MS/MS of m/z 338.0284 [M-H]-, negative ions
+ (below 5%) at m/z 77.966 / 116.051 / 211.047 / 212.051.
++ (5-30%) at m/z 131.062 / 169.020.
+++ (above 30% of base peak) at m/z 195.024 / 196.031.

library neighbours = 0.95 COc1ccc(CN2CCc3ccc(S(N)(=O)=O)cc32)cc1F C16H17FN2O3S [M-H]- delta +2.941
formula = C13H13N3O4S2
groups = aniline nitrogen; nitro; sulfonamide; benzene ring; thiophene
smiles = S(N)(=O)(=O)c1ccc2c(c1)CCN2Cc1csc([N+](=O)[O-])c1
instrument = Bruker timsTOF Pro 2
collision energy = 40 eV
ccs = 185.3
